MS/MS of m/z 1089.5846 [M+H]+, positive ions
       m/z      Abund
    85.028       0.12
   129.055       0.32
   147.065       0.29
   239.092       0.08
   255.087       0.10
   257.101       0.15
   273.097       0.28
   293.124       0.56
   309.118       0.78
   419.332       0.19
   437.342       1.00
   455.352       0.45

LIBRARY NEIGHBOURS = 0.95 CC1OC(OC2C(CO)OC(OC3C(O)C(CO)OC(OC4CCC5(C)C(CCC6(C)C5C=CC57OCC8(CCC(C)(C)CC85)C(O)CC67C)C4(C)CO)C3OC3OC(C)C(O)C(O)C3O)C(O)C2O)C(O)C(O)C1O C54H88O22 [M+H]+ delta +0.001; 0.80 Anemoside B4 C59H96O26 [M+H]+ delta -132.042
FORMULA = C54H88O22
FRAGMENTS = 147.065 C6H11O4+; 129.055 C6H9O3+; 85.028 C4H5O2+
CLASS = Terpene glycosides
SMILES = CC1OC(OC2C(OC3CCC4(C)C(CCC5(C)C4C=CC46OCC7(CCC(C)(C)CC74)C(OC4OC(C)C(O)C(O)C4O)CC56C)C3(C)CO)OC(CO)C(O)C2OC2OC(CO)C(O)C(O)C2O)C(O)C(O)C1O
INSTRUMENT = Orbitrap ID-X
COLLISION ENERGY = NCE 15%
